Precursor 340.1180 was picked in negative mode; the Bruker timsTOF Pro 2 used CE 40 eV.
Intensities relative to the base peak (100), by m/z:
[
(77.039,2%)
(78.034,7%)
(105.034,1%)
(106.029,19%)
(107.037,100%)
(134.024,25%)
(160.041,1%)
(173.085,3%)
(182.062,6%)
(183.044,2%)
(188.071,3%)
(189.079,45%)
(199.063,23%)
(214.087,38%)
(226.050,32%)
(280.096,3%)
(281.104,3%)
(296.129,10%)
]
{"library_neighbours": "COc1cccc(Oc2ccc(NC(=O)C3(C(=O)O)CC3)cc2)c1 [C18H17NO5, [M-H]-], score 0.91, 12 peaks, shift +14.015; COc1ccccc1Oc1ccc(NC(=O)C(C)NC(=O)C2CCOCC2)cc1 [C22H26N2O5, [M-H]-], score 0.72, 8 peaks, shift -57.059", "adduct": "[M-H]-", "formula": "C19H19NO5", "smiles": "COc1ccccc1Oc1ccc(NC(=O)C2(C(=O)O)CC2C)cc1"}
